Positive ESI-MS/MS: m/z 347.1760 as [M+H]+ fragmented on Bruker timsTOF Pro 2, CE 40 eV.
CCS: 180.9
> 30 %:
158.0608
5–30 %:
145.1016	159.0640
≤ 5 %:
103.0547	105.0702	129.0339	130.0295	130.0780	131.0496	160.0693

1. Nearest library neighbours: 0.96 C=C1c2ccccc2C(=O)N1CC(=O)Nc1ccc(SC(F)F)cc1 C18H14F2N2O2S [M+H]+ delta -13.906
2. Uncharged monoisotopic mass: 346.1681
3. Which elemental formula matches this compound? C22H22N2O2
4. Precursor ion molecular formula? C22H23N2O2+
5. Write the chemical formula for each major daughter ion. 158.0608 C10H8NO+, 145.1016 C11H13+, 131.0496 C9H7O+
6. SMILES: Cc1cccc(C2CCCN2C(=O)CN2C(=C)c3ccccc3C2=O)c1
